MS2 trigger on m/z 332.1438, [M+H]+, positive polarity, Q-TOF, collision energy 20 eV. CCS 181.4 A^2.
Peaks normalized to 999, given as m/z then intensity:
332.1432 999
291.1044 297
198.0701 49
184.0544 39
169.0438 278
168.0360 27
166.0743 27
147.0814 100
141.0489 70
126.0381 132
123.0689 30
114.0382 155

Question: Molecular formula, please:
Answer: C17H21N3O2S
Question: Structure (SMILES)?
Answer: C(NC(=O)NCc1ccccc1OCC=C)c1sc(C)nc1C
